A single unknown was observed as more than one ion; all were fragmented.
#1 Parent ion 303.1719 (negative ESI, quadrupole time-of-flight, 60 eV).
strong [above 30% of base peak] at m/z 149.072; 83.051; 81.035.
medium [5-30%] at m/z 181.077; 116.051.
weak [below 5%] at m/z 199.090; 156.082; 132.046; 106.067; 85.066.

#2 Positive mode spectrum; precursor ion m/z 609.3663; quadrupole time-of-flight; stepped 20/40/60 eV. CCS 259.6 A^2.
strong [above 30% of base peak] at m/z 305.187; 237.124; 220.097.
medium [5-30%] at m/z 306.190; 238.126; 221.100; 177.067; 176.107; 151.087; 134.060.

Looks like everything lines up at 304.1792 from 303.1719 as [M-H]-; 304.1795 from 609.3663 as [2M+H]+ neutral.
{"formula": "C17H24N2O3", "fragments": "from the [M-H]- precursor, 156.082 C11H10N-; 149.072 C8H9N2O-; 116.051 C8H6N-; 83.051 C5H7O-; 81.035 C5H5O-", "smiles": "CCC(OC1CCCC1)C(=O)Nc1cc(C(N)=O)ccc1C"}
